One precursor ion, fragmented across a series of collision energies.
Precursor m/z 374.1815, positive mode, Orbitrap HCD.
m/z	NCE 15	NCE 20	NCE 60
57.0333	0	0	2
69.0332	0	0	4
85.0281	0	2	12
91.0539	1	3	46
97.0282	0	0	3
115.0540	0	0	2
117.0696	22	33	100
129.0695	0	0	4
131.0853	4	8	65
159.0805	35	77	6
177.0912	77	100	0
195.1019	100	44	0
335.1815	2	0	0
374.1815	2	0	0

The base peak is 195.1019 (C11H15O3+) when the collision energy is low and 117.0696 (C9H9+) when it is high.
1. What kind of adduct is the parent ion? [M+NH4]+
2. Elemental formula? C17H24O8
3. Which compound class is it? Fatty acyl glycosides
4. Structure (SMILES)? c1ccccc1CCC(CC(=O)O)OC1OC(CO)C(O)C(O)C1O
5. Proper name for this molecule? (3R)-5-phenyl-3-[(2R,3R,4S,5S,6R)-3,4,5-trihydroxy-6-(hydroxymethyl)oxan-2-yl]oxypentanoic acid
6. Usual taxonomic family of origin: Lamiaceae
